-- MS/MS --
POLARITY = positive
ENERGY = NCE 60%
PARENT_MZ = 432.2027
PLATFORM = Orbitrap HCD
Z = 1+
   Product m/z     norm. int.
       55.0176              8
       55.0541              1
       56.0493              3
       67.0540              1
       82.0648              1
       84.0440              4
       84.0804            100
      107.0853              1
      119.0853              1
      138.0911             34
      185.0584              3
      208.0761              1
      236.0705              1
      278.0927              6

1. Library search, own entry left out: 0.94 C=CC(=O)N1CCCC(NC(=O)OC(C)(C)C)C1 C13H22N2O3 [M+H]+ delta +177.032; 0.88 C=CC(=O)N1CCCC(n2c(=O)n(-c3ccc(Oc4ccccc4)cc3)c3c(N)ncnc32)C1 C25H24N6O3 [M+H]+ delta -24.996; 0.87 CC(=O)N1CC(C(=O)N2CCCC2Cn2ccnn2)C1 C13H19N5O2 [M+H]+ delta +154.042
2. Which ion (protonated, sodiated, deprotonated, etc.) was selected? [M+H]+
3. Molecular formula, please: C24H25N5O3
4. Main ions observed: 278.0927 C16H12N3O2+, 138.0911 C8H12NO+, 84.0804 C5H10N+, 84.0440 C4H6NO+, 55.0176 C3H3O+
5. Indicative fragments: 84.0804 = tetrahydropyridinium (piperidine type)
6. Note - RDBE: 15
7. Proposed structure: c1cccc(Oc2ccc(-c3nn(C4CCCN(C(=O)C=C)C4)c(N)c3C(N)=O)cc2)c1
8. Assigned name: Btk inhibitor 2
